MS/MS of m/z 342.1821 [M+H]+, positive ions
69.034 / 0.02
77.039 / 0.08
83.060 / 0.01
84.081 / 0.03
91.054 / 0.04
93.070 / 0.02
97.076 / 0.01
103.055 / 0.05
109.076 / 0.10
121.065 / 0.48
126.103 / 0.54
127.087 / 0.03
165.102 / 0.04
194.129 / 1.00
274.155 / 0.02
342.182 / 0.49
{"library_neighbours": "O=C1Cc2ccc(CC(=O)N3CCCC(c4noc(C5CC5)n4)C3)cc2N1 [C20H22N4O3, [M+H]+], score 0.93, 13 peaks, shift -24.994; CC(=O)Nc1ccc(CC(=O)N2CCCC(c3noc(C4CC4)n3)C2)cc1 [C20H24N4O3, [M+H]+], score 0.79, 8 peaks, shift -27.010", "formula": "C19H23N3O3", "fragments": "194.129 C10H16N3O+, 126.103 C6H12N3+, 121.065 C8H9O+", "groups": "amide, phenol, benzene ring, piperidine", "smiles": "Cc1ccc(CC(=O)N2CCCC(c3noc(C4CC4)n3)C2)cc1O", "instrument": "Bruker timsTOF Pro 2", "collision_energy": "stepped 20/40/60 eV", "ccs": "176.0"}
